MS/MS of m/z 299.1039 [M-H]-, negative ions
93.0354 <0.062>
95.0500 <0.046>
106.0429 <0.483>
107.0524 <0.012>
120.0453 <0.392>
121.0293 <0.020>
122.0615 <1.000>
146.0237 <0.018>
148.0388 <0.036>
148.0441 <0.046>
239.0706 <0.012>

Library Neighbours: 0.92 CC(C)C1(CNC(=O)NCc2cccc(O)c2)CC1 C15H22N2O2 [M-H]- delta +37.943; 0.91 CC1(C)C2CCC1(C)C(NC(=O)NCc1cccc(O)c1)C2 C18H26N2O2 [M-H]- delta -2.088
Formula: C16H16N2O4
Smiles: Oc1cccc(CNC(=O)NCc2ccc3c(c2)OCO3)c1
Instrument: Bruker timsTOF Pro 2
Collision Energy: 40 eV
Ccs: 164.6
